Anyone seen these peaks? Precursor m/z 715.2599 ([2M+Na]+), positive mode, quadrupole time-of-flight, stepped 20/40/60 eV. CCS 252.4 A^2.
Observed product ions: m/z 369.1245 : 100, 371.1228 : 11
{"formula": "C18H22N2O3S", "fragments": "369.1245 C18H22N2NaO3S+"}
